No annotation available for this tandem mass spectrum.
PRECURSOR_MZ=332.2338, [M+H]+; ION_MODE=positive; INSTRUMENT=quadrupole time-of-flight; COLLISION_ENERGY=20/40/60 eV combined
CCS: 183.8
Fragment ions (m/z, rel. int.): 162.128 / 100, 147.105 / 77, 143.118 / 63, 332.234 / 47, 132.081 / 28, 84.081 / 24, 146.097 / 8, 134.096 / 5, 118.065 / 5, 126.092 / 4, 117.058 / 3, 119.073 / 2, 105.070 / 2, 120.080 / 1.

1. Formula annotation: C19H29N3O2
2. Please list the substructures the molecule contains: amide; aniline nitrogen; benzene ring; piperidine
3. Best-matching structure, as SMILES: CCc1ccc(CC)c(NCC(=O)N2CCCC(NC(C)=O)C2)c1
